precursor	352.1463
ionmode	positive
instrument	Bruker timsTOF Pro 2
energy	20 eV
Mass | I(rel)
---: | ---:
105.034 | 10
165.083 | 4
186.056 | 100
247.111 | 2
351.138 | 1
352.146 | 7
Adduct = [M+H]+
Formula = C20H18FN3O2
Smiles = c1ccccc1-c1onc(C)c1C(=O)N1CCN(C)c2ccc(F)cc21
